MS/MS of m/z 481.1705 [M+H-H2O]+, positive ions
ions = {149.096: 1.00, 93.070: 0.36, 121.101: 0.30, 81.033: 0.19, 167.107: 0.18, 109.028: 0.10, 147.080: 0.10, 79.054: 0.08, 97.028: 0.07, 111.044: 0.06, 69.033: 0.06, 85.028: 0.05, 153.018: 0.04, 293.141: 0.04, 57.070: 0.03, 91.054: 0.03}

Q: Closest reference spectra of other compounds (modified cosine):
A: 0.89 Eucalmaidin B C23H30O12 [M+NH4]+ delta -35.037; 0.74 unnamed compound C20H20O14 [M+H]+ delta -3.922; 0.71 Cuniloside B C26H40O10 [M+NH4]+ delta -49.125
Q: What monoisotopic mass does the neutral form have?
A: 498.1737
Q: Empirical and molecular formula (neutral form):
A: C23H30O12
Q: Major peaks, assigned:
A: 149.096 C10H13O+; 121.101 C9H13+; 93.070 C7H9+
Q: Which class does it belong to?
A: Tannins / Hydrolyzable tannins
Q: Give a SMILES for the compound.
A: CC(C)(O)C1CC=C(C(=O)OCC2OC(Oc3cc(C(=O)O)cc(O)c3O)C(O)C(O)C2O)CC1
Q: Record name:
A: cypellocarpin A
Q: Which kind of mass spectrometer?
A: Orbitrap ID-X
Q: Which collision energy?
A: NCE 45%
